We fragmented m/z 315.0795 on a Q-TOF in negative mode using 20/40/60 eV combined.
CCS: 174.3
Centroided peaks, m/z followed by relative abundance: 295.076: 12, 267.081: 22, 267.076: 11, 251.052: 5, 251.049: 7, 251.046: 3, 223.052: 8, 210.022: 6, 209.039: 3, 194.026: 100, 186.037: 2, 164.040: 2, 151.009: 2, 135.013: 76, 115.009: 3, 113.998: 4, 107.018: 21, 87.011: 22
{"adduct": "[M-H]-", "neutral_mass": "316.0871", "neutral_losses": "FH (hydrogen fluoride) to 295.076", "formula": "C13H14F2N2O5", "groups": "ester, amide, alcohol, methoxy, benzene ring, aryl fluoride", "smiles": "COC(=O)c1cc(NC(=O)C(=O)NCC(C)O)c(F)cc1F"}
